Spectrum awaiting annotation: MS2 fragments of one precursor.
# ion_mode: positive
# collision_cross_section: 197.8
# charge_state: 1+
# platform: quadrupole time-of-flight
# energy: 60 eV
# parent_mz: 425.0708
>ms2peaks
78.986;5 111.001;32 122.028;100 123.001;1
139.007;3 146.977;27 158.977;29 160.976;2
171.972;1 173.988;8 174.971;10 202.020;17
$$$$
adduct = [M+H]+
formula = C16H22Cl2N2O5S
smiles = O(CC)C(=O)C(c1cc(Cl)cc(Cl)c1)N(CC)C(=O)CN(C)S(C)(=O)=O
